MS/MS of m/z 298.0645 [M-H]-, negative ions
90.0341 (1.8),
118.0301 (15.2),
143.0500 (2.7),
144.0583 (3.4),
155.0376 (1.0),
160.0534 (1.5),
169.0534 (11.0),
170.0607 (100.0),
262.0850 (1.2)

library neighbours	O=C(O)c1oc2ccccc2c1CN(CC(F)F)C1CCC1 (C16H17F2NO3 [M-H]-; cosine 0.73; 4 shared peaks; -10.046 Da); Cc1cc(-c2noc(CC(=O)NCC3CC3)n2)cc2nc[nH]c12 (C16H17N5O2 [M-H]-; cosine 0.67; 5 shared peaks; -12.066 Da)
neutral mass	299.0713
candidate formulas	C17H14ClNO2 (+1.6 ppm), C13H15FNO4P (-1.7 ppm), C7H15ClFN7OS (-4.5 ppm), C12H14FN3O3S (-7.4 ppm); 51 CHNOPSFCl formulas within 10 ppm
formula	C17H14ClNO2
smiles	c1(C=C(Cl)c2nc3ccccc3o2)cc(C)c(O)c(C)c1
instrument	Bruker timsTOF Pro 2
collision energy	60 eV
